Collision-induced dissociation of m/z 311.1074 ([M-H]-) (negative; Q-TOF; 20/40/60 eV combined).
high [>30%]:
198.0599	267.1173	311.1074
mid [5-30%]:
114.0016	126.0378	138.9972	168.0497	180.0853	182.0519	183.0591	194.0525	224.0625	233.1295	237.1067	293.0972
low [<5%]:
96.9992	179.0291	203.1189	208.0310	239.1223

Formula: C14H20N2O4S
Smiles: CC(C)c1nc(C(=O)N(CC(=O)O)C2CCOCC2)cs1
